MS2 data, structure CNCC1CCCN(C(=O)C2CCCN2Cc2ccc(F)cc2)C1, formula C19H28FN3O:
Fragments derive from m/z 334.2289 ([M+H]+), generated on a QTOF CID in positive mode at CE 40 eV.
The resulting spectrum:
30-100%:
109.045, 178.103
Ion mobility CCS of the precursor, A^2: 178.7
